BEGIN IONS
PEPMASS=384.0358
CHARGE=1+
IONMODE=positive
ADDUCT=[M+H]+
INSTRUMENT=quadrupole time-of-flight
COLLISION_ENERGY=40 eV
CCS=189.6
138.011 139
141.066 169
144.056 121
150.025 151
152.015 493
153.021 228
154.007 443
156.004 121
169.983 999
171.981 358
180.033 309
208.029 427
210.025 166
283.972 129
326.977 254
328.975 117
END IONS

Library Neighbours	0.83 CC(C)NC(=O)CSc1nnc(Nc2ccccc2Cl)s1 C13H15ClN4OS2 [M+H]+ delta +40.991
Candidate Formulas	C14H14ClN5O2S2 (+2.0 ppm), C13H13Cl2F2N3O4 (+8.9 ppm), C11H15Cl2F4N3OS (+9.5 ppm); 180 CHNOPSFCl formulas within 10 ppm
Formula	C14H14ClN5O2S2
Rdbe	10
Smiles	c1(Cl)ccccc1Nc1nnc(SCC(=O)NC(=O)NCC=C)s1
